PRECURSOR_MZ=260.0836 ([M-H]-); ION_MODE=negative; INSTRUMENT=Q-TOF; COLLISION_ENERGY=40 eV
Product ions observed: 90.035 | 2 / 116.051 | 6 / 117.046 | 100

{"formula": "C16H11N3O", "fragments": "117.046 C7H5N2-; 116.051 C8H6N-", "rdbe": "13", "smiles": "N#Cc1ccc(NC(=O)c2c[nH]c3ccccc23)cc1"}
